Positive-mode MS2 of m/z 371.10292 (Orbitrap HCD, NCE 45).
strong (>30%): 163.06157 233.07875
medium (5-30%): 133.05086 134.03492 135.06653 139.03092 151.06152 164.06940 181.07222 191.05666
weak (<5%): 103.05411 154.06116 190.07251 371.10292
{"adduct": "[M+H]+", "formula": "C17H15ClN6O2", "smiles": "Cn1cnc2ncn(Cc3nc(CCc4ccc(Cl)cc4)no3)c(=O)c21"}
